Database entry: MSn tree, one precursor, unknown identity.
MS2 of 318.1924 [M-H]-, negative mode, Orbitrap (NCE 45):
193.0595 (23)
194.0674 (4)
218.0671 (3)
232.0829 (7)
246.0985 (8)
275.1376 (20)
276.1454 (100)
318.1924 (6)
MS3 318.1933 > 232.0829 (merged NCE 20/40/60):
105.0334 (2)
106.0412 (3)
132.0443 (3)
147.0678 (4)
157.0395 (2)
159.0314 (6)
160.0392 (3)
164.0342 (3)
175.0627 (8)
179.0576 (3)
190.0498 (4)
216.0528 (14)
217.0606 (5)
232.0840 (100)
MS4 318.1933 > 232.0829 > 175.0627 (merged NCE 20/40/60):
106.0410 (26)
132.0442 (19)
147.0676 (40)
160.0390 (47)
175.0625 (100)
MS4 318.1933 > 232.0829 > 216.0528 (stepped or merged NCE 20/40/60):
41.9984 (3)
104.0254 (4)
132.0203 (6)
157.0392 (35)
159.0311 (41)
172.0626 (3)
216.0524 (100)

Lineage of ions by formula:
C16H24N5O2- -(C6H14)-> C10H10N5O2- -(C2H3NO)-> C8H7N4O-
C16H24N5O2- -(C6H14)-> C10H10N5O2- -(CH4)-> C9H6N5O2-
Question: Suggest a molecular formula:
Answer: C16H25N5O2
Question: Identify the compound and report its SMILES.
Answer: c1(=O)c2c(nc(NC3CCCCC3)n2C(C)C)n(C)c(=O)n1C
